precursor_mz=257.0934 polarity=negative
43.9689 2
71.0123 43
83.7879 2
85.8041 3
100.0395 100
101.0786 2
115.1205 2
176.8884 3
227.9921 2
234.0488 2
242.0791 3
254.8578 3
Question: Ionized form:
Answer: [M-H]-
Question: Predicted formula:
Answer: C14H14N2O3
Question: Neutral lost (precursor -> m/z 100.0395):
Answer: C10H7NO
Question: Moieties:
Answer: carboxylic acid; amide; benzene ring; indole
Question: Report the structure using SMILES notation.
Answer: O=C(O)C1CN(C(=O)Cc2c[nH]c3ccccc23)C1
Question: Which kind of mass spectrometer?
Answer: Bruker timsTOF Pro 2
Question: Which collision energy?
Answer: 60 eV
Question: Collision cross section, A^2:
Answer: 166.4
